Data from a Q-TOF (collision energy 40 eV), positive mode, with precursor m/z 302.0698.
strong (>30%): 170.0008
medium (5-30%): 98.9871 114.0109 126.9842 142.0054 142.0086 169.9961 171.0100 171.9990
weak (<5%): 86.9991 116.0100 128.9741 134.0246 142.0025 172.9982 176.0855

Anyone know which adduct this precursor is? [M+H]+. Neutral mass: 301.0629. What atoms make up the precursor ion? C12H14ClFN3O3+. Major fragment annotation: 170.0008 C7H5ClNO2+, 142.0054 C6H5ClNO+, 114.0109 C5H5ClN+. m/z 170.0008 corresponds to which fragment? C7H5ClNO2+. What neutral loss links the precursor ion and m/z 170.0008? C5H9FN2O. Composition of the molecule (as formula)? C12H13ClFN3O3. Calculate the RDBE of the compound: 7. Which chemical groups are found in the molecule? amide, methoxy, pyridine, pyrrolidine, aryl chloride. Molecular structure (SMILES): COc1ncc(C(=O)N2CC(F)CC2C(N)=O)cc1Cl. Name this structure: (2S,4R)-1-(5-chloro-6-methoxypyridine-3-carbonyl)-4-fluoropyrrolidine-2-carboxamide.
